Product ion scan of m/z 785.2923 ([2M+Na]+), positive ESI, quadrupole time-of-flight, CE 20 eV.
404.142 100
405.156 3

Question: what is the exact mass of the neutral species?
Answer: 381.1522
Question: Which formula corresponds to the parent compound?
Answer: C18H24FN3O3S
